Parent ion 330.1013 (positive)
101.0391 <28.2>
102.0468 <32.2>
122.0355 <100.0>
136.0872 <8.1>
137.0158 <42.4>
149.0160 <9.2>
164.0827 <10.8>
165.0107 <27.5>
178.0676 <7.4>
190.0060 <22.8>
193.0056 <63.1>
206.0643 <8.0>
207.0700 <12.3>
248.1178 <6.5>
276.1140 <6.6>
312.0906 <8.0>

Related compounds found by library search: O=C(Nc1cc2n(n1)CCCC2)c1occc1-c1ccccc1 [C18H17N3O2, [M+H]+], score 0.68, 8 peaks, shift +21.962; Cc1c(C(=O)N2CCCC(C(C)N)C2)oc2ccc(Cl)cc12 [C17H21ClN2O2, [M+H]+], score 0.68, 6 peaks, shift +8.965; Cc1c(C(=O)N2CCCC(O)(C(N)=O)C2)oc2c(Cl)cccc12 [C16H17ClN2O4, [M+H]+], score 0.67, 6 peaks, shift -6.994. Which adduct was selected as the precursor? [M+H]+. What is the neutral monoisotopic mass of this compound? 329.0931. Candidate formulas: C15H15N5O2S (-1.9 ppm), C17H16ClN3O2 (+2.8 ppm), C16H16N3O3P (+3.3 ppm), C15H12FN5O3 (+4.9 ppm); 61 CHNOPSFCl formulas within 10 ppm. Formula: C17H16ClN3O2. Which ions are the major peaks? 193.0056 C10H6ClO2+; 137.0158 C8H6Cl+; 122.0355 C5H4N3O+; 102.0468 C8H6+; 101.0391 C8H5+. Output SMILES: Cc1c(C(=O)Nc2cc3n(n2)CCCC3)oc2c(Cl)cccc12. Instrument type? Bruker timsTOF Pro 2. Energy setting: 60 eV. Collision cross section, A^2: 179.5.
